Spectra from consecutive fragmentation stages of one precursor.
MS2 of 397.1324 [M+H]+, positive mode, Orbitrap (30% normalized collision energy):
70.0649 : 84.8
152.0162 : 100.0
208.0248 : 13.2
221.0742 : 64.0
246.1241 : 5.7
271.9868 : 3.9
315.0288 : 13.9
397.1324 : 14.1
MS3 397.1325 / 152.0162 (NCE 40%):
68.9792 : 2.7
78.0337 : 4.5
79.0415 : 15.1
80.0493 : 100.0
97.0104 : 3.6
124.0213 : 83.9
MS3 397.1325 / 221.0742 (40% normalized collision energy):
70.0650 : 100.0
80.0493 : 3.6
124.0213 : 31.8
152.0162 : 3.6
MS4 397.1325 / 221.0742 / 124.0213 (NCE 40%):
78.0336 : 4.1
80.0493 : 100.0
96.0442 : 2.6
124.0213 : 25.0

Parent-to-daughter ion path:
C20H21N4O3S+, minus C13H15N3O2 gives C7H6NOS+
C20H21N4O3S+, minus C9H8N2O2 gives C11H13N2OS+, minus C5H7NO gives C6H6NS+
1. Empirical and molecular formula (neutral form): C20H20N4O3S
2. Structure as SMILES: COc1ccccc1-c1noc(C2CCCN2C(=O)CSc2ccncc2)n1
3. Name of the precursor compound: 1-{2-[3-(2-METHOXYPHENYL)-1,2,4-OXADIAZOL-5-YL]PYRROLIDIN-1-YL}-2-(PYRIDIN-4-YLSULFANYL)ETHAN-1-ONE
